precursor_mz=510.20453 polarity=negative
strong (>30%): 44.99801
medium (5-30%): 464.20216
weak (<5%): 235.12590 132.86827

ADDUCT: [M+HCOO]-
FORMULA: C26H28FN3O4
SMILES: Cc1ccc2c(c1)C(=O)N(CCCC(=O)N1CCC(C(=O)NCc3ccc(F)cc3)CC1)C2=O
INSTRUMENT: Orbitrap ID-X
COLLISION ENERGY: NCE 20%
